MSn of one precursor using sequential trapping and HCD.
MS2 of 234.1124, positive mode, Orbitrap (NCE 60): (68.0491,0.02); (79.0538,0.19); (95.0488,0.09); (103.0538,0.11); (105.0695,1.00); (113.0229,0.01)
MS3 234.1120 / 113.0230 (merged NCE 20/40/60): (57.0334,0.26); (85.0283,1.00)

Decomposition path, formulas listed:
C13H16NO3+, minus C8H11N gives C5H5O3+
1. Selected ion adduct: [M+H]+
2. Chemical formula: C13H15NO3
3. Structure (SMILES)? Cc1ccc(CN2CC(C(=O)O)CC2=O)cc1
